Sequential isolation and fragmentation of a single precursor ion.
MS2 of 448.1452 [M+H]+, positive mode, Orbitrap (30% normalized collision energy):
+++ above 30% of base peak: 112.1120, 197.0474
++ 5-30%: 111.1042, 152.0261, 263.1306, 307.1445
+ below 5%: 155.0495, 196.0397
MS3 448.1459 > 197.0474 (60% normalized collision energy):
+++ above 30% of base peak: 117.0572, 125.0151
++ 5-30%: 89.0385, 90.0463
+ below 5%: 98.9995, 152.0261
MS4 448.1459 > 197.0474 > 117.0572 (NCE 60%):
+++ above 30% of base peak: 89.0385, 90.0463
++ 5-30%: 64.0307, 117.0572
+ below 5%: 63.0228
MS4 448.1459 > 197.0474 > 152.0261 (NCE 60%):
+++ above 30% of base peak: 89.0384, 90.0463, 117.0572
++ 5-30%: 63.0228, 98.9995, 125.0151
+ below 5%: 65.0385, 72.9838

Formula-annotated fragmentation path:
C22H27ClN3O3S+ -(C13H17NO2S)-> C9H10ClN2O+ -(CH3ClNO)-> C8H7N+
C22H27ClN3O3S+ -(C13H17NO2S)-> C9H10ClN2O+ -(CH3NO)-> C8H7ClN+
formula	C22H26ClN3O3S
class	Benzene and substituted derivatives / Sulfanilides
smiles	Cc1cc(Cl)ccc1N(CC(=O)NN=C1CCCCCC1)S(=O)(=O)c1ccccc1
